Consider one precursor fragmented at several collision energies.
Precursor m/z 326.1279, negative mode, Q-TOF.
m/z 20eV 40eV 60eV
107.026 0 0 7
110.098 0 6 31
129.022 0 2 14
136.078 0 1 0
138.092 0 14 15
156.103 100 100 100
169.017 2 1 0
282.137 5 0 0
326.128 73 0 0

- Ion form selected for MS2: [M-H]-
- Identify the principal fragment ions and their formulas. 156.103 C8H14NO2-; 138.092 C8H12NO-; 129.022 C5H6ClN2-; 110.098 C7H12N-
- Which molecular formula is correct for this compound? C15H22ClN3O3
- Connectivity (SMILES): Cc1nn(CC(=O)N2CCCCC2CCC(=O)O)c(C)c1Cl
